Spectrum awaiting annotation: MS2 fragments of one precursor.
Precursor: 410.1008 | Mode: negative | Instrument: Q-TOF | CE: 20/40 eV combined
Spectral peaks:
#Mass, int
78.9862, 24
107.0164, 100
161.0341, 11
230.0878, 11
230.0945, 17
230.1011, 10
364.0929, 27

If [M+HCOO]- is correct, the neutral compound is 410.1008 - 44.9982 = 365.1026 Da.
Accurate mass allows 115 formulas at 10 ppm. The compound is C14H18F3N3O3S (+1.4 ppm, 6 rings plus double bonds).
Candidate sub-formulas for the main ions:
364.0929 C14H17F3N3O3S-, loss of formic acid from the adduct (CH2O2)
161.0341 C6H4F3N2-, loss of C9H15NO5S
107.0164 C3H7O2S-, loss of C12H12F3N3O3
78.9862 CH3O2S-, loss of C14H16F3N3O3
Rough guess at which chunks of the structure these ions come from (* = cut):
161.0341 *N(*)c1ccc(C(F)(F)F)cn1
107.0164 *C(C)S(C)(=O)=O
78.9862 *S(C)(=O)=O
Structure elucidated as CC(C(=O)N1CCN(c2ccc(C(F)(F)F)cn2)CC1)S(C)(=O)=O; its formula is C14H18F3N3O3S.
Caveat: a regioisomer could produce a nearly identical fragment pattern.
